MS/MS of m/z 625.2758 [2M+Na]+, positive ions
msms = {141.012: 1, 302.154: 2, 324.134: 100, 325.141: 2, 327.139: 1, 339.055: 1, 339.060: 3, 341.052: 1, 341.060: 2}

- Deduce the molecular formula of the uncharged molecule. C16H19N3O3
- Which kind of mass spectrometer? Bruker timsTOF Pro 2
- Collision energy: stepped 20/40/60 eV
- Collision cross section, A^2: 236.7
